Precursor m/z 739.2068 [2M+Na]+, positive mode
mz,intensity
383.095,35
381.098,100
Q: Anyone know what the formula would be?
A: C19H19ClN2O3
Q: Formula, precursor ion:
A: C38H38Cl2N4NaO6+
Q: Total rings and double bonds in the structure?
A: 11
Q: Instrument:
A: Bruker timsTOF Pro 2
Q: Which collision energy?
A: stepped 20/40/60 eV
Q: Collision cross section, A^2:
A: 255.4
